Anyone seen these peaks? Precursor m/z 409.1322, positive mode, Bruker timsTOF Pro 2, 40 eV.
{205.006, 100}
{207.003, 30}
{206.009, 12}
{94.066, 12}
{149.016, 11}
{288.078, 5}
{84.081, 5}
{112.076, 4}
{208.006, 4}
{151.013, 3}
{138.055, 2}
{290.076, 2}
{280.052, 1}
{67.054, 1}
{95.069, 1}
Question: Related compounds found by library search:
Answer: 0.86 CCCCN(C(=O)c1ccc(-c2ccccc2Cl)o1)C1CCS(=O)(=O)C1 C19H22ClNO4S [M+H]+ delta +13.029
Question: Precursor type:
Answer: [M+H]+
Question: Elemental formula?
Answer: C23H21ClN2O3
Question: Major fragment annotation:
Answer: 288.078 C16H15ClNO2+; 205.006 C11H6ClO2+; 149.016 C9H6Cl+; 112.076 C6H10NO+; 94.066 C6H8N+; 84.081 C5H10N+
Question: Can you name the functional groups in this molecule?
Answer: amide; benzene ring; piperidine; furan; aryl chloride
Question: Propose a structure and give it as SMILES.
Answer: O=C(Nc1ccccc1)C1CCCN(C(=O)c2ccc(-c3ccccc3Cl)o2)C1
